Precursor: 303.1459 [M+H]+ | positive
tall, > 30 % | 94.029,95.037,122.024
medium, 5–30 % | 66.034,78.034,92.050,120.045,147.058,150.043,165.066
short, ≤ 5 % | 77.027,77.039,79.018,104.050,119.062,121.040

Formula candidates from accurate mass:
C15H18N4O3 (+2.4 ppm), C12H25ClF2N2S (-2.9 ppm), C13H15FN8 (-5.8 ppm), C11H24ClFN2O4 (-7.4 ppm), C12H22N4O3S (-8.7 ppm); 32 CHNOPSFCl formulas within 10 ppm
Candidate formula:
C15H18N4O3
Q: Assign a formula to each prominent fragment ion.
150.043 C7H6N2O2+, 147.058 C8H7N2O+, 122.024 C6H4NO2+, 120.045 C7H6NO+, 94.029 C5H4NO+, 92.050 C6H6N+, 78.034 C5H4N+, 66.034 C4H4N+
Assigned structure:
Cc1noc(C(C)NC(=O)c2ccc(OCC3CC3)nc2)n1
Instrument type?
Bruker timsTOF Pro 2
Energy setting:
60 eV
CCS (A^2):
180.3
